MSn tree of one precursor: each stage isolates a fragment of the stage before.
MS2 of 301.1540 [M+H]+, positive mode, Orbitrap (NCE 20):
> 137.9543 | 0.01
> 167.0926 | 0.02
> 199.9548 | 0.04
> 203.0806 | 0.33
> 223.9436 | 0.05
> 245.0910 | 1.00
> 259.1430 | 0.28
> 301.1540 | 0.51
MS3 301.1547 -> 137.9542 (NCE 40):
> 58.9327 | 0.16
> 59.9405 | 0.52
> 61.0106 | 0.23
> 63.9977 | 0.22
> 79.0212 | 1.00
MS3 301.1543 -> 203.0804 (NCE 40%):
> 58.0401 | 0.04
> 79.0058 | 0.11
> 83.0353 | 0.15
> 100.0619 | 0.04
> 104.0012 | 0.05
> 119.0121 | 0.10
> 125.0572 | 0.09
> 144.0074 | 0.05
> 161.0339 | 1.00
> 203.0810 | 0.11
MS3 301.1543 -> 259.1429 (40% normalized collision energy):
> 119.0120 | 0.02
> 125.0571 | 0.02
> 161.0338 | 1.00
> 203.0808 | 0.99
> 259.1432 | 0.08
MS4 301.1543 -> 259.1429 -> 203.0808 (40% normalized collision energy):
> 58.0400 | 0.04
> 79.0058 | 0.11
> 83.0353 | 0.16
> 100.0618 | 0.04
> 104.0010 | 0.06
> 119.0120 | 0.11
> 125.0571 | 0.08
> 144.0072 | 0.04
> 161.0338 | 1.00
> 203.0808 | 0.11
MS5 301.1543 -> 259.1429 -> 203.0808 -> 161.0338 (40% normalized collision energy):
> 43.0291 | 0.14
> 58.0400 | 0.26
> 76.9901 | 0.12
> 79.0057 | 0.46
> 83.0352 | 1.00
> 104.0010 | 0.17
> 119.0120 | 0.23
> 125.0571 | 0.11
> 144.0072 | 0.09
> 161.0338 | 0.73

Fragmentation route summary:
C12H22ClN6O+ -(C6H10O)-> C6H12ClN6+
C12H22ClN6O+ -(C2H2O)-> C10H20ClN6+ -(C4H8)-> C6H12ClN6+ -(C3H6)-> C3H6ClN6+
Proposed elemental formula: C12H21ClN6O. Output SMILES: CCCCN(NC(C)=O)c1nc(Cl)nc(NC(C)C)n1.
